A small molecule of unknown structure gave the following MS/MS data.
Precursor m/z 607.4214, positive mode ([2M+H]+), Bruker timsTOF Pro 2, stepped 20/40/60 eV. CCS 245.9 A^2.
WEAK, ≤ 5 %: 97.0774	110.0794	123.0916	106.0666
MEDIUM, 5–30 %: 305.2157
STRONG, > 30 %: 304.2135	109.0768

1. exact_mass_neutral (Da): 303.2059
2. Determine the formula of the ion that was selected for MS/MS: C32H51N10O2+
3. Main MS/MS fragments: 304.2135 C16H26N5O+; 109.0768 C6H9N2+; 97.0774 C5H9N2+
4. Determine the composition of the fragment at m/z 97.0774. C5H9N2+
5. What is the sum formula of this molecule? C16H25N5O
6. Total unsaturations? 7
7. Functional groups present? secondary amine; imidazole; pyrazole
8. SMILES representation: CCn1cncc1CNC1CCOC1c1ccnn1C(C)C
9. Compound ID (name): (2S,3S)-N-[(1-ethyl-1H-imidazol-5-yl)methyl]-2-[1-(propan-2-yl)-1H-pyrazol-5-yl]oxolan-3-amine
